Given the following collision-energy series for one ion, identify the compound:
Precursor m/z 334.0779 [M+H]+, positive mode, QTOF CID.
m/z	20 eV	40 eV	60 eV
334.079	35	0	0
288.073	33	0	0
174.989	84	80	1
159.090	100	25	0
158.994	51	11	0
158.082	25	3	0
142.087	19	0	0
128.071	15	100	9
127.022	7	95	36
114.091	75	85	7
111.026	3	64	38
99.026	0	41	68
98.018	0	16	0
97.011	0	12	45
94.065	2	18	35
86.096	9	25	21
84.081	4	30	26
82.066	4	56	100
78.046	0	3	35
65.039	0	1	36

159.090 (C7H13NO3+) rules the low-energy spectrum, and 82.066 (C5H8N+) rules the high-energy one.
Fragment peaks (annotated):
288.073 C12H18NO3S2+; 174.989 C6H7O2S2+; 159.090 C7H13NO3+; 158.994 C6H7OS2+; 158.082 C7H12NO3+; 142.087 C7H12NO2+; 128.071 C6H10NO2+; 114.091 C6H12NO+
Formula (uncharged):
C13H19NO5S2
What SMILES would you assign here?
Cc1cc(C)c(S(=O)(=O)N2CC(C)(C)OCC2C(=O)O)s1
